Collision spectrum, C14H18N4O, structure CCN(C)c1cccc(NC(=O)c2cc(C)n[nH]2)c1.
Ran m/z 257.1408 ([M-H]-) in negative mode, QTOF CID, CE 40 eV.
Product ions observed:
227.0942,50[C12H11N4O-]  173.1073,12  157.0780,2[C10H9N2-]  150.1054,2  149.1063,12  143.0611,13[C9H7N2-]  133.0410,20  119.0614,3[C7H7N2-]  81.0466,100[C4H5N2-]
